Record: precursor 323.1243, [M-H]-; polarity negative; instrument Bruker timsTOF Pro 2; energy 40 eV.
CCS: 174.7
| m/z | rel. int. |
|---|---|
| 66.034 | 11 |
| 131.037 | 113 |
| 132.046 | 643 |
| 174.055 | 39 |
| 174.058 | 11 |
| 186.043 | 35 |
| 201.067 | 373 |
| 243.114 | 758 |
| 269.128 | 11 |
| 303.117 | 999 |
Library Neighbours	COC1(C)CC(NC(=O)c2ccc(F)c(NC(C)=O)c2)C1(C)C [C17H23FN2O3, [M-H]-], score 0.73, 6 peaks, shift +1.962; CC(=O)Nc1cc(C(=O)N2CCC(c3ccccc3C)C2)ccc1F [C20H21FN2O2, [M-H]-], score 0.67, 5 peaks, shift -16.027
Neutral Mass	324.1308
Formula	C16H21FN2O2S
Rdbe	7
Smiles	CC(=O)Nc1cc(C(=O)N2CCSC(C(C)C)C2)ccc1F
